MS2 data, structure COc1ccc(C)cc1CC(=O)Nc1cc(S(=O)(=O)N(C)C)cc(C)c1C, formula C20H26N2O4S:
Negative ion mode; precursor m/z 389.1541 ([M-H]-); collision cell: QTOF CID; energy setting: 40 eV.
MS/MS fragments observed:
mass/charge|norm. int.|annotation
119.073|7|
120.058|100|C8H8O-
135.083|5|C9H11O-
145.052|9|
145.056|3|
183.036|18|C8H9NO2S-
227.085|10|C10H15N2O2S-
227.092|3|
